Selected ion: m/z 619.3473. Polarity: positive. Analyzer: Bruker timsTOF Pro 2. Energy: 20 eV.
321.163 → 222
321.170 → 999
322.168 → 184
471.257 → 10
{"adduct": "[2M+Na]+", "formula": "C17H22N4O", "rdbe": "9"}
